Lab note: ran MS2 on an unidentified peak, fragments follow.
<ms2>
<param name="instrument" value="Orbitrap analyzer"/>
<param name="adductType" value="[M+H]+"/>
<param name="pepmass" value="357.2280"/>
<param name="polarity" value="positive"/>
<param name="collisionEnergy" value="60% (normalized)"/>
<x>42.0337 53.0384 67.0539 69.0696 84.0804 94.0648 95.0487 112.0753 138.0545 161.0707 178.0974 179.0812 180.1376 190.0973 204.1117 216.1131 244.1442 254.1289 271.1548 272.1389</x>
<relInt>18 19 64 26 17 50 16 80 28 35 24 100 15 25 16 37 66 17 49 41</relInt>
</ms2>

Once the [M+H]+ adduct is accounted for, M = 357.2280 - 1.0073 = 356.2207 Da.
Neutral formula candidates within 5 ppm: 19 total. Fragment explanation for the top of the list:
C15H29ClN8 +1.0 ppm, 55%
C20H28N4O2 -1.4 ppm, 98%
C11H30FN8O2P -1.7 ppm, 64%
C13H25FN10O +2.9 ppm, 70%
C17H29FN4O3 -4.6 ppm, 62%
In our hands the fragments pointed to C20H28N4O2: -1.4 ppm, RDBE 9.
Annotated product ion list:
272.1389 C15H18N3O2+, loss of C5H11N
271.1548 C15H19N4O+, loss of C5H10O
244.1442 C14H18N3O+, loss of C6H11NO
216.1131 C12H14N3O+, loss of C8H15NO
112.0753 C6H10NO+, loss of C14H19N3O
94.0648 C6H8N+, loss of C14H21N3O2
67.0539 C5H7+, loss of C15H22N4O2
Here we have N-CYCLOPENTYL-1-{2,5,6-TRIMETHYLFURO[2,3-D]PYRIMIDIN-4-YL}PIPERIDINE-3-CARBOXAMIDE, C20H28N4O2, whose SMILES is Cc1nc(N2CCCC(C(=O)NC3CCCC3)C2)c2c(C)c(C)oc2n1.
